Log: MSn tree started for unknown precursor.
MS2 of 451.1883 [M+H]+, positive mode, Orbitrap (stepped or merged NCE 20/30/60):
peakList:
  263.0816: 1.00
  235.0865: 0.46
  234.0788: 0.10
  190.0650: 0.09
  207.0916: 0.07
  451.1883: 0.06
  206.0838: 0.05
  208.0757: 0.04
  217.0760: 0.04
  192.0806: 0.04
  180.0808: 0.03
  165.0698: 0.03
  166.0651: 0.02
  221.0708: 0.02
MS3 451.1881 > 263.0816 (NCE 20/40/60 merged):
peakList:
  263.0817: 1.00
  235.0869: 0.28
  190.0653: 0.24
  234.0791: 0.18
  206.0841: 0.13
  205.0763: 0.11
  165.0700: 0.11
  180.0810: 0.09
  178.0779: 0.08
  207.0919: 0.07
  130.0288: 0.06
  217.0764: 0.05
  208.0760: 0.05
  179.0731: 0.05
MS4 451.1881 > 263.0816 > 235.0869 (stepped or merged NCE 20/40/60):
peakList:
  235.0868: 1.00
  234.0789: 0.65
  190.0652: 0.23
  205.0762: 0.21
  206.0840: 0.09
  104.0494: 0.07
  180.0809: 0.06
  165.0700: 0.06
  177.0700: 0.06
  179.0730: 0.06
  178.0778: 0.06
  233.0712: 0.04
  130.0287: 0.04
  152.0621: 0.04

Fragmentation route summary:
C26H23N6O2+ -(C10H12N4)-> C16H11N2O2+ -(CO)-> C15H11N2O+
- Which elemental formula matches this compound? C26H22N6O2
- Predicted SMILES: N#Cc1cccnc1N1CCN(C(=O)c2cccc(Cc3n[nH]c(=O)c4ccccc34)c2)CC1
